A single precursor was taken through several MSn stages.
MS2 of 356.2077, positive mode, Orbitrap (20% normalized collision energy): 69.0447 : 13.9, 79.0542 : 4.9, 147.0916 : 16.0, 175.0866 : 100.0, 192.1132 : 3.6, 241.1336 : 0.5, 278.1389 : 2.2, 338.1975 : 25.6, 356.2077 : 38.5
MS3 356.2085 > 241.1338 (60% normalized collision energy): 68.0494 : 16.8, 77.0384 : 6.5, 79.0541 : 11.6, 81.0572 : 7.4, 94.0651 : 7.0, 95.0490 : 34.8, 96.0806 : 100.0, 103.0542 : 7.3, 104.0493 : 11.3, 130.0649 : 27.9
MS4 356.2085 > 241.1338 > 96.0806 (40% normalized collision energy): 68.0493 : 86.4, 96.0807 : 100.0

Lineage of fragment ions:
C19H26N5O2+ -(C4H9N3O)-> C15H17N2O+ -(C9H7NO)-> C6H10N+
Adduct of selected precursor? [M+H]+
Composition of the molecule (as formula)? C19H25N5O2
Structural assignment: c1ccnn1CC1CC(O)C(NC(=O)c2c(C)nc(C3CC3)nc2C)C1
